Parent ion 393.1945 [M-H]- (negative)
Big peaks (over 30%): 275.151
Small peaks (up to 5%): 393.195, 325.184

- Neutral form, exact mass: 394.2005
- Possible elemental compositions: C15H32ClN6O2P (+1.2 ppm), C19H35FO3S2 (+1.6 ppm), C22H26N4O3 (+3.3 ppm), C10H26F4N10S (+4.8 ppm), C14H30N6O5S (+4.9 ppm); 37 CHNOPSFCl formulas within 5 ppm
- Top-ranked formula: C22H26N4O3
- Lost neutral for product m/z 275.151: C8H6O
- SMILES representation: O=C(CCNC(=O)C1CCCN1C(=O)Cc1ccccc1)NCc1cccnc1
- MS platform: Orbitrap ID-X
- Which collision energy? NCE 20
